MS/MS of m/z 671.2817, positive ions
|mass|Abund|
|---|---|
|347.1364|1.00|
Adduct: [2M+Na]+
Formula: C19H20N2O3
Fragments: 347.1364 C19H20N2NaO3+
Instrument: Bruker timsTOF Pro 2
Collision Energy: 20 eV
Ccs: 269.0
